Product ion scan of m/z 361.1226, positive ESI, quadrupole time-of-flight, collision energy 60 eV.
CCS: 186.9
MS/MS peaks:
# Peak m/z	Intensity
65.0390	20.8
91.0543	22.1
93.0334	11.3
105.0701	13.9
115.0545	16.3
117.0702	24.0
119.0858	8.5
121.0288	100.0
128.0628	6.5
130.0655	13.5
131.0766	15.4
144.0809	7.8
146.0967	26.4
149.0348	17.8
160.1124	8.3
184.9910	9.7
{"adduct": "[M+H]+", "formula": "C18H20N2O4S", "groups": "carboxylic acid, tertiary amine, sulfonamide, benzene ring", "smiles": "O=C(O)c1ccc(S(=O)(=O)NCCN2CCc3ccccc3C2)cc1"}
